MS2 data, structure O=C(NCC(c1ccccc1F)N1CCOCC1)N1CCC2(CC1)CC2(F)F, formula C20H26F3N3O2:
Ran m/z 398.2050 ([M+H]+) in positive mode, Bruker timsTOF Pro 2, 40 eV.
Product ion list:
S > 30 % | 174.0735
M 5–30 % | 111.0609 [C7H8F+], 311.1371 [C16H18F3N2O+]
W ≤ 5 % | 88.0760 [C4H10NO+], 91.0546 [C7H7+], 109.0453 [C7H6F+], 126.0719 [C7H9FN+], 131.0673 [C7H9F2+], 146.0782 [C7H10F2N+], 154.0670, 164.0513, 251.1198 [C13H16FN2O2+]
